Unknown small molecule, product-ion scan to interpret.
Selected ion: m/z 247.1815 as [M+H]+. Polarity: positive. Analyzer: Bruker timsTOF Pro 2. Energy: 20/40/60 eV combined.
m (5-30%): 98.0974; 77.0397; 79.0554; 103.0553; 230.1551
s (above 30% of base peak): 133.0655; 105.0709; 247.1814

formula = C15H22N2O
name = 2,5-dimethyl-N-(4-methylpiperidin-3-yl)benzamide
smiles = C1(C)CCNCC1NC(=O)c1cc(C)ccc1C
